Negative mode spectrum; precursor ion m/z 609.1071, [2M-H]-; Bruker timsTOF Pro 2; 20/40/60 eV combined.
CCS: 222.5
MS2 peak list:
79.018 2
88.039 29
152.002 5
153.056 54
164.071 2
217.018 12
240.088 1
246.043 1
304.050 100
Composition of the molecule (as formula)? C11H15NO7S. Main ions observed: 304.050 C11H14NO7S-, 217.018 C8H9O5S-, 153.056 C8H9O3-, 152.002 C3H6NO4S-, 88.039 C3H6NO2-. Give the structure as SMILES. COC(=O)c1c(C)oc(C)c1S(=O)(=O)N(C)CC(=O)O.
